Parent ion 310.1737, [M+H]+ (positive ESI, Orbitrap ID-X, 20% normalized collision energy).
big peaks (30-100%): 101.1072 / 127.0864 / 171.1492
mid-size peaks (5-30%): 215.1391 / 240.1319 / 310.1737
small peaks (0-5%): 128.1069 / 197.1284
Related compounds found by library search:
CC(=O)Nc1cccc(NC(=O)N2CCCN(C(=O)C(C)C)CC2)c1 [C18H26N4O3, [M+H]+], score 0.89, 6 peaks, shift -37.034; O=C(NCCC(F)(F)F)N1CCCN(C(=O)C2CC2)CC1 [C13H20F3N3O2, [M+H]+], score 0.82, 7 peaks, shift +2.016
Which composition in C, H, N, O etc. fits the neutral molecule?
C13H22F3N3O2
Composition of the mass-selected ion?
C13H23F3N3O2+
Label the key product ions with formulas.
240.1319 C9H17F3N3O+, 197.1284 C10H17N2O2+, 171.1492 C9H19N2O+, 128.1069 C7H14NO+, 127.0864 C6H11N2O+, 101.1072 C5H13N2+
Molecular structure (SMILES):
C(F)(F)(F)C(C)NC(=O)N1CCCN(C(=O)C(C)C)CC1
